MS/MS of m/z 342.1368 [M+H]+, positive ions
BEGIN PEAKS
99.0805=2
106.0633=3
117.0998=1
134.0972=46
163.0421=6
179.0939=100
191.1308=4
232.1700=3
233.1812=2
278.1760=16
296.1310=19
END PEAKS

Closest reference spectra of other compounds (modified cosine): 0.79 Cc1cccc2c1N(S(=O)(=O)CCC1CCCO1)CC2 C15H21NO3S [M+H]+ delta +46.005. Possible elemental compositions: C16H23NO5S (-0.5 ppm), C10H21F5N3O2P (+1.1 ppm), C11H24ClN5O3S (+2.0 ppm), C13H24FNO6S (-3.8 ppm), C12H16F5N5O (+5.9 ppm); 55 CHNOPSFCl formulas within 10 ppm. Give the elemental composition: C16H23NO5S. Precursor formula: C16H24NO5S+. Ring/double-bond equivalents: 6. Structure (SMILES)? CC(C)(C(=O)O)c1ccc(NS(=O)(=O)CC2CCCCO2)cc1. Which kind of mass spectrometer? Bruker timsTOF Pro 2. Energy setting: 20 eV. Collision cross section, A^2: 183.3.
